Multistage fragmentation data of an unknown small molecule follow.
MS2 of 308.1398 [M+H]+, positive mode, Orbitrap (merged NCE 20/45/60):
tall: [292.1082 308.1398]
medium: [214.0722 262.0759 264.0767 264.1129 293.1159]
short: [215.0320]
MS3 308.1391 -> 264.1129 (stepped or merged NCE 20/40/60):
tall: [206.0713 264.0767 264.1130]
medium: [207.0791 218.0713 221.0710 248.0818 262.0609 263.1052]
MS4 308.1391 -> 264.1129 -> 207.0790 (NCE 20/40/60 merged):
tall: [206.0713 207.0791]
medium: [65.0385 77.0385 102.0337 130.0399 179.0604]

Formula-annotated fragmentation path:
C18H18N3O2+ -(C2H4O)-> C16H14N3O+
- Which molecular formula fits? C18H17N3O2
- Annotated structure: COc1ccc(C2=Nc3ccccc3N3CCN=C23)cc1OC
- Name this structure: 4-(3,4-dimethoxyphenyl)-1,2-dihydroimidazo[1,2-a]quinoxaline
